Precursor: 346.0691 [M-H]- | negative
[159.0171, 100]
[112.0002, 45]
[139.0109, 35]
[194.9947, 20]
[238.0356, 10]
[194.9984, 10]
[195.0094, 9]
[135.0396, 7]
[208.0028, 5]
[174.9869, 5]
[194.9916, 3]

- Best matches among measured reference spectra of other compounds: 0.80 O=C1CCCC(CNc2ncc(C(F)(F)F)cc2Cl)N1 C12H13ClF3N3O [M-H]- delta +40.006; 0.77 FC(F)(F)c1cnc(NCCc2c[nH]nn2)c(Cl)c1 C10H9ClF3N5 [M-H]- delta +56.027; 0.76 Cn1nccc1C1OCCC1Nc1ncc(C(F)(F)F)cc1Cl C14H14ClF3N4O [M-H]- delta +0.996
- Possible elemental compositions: C13H13ClF3N5O (+0.9 ppm), C13H18NO8P (-1.8 ppm), C11H9F4N7O2 (+2.9 ppm), C9H20ClFN5O2PS (+4.6 ppm); 96 CHNOPSFCl formulas within 10 ppm
- Anyone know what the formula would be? C13H13ClF3N5O
- Which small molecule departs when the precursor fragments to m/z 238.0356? C5H4N2O
- Functional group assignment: amide; pyridine; pyrazole; trifluoromethyl; aryl chloride
- SMILES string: O=C(Cn1cccn1)NCCNc1ncc(C(F)(F)F)cc1Cl
- Instrument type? Bruker timsTOF Pro 2
- Which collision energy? 60 eV
- CCS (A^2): 172.4
